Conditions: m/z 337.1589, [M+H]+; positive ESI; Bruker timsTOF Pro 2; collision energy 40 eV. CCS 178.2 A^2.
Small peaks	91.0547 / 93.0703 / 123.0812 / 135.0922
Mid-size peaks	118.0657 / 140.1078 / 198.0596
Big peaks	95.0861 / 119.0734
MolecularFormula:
C17H24N2O3S
Annotation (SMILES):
c1cccc(C(C)NC(=O)C2CC3CCC2C3)c1NS(C)(=O)=O
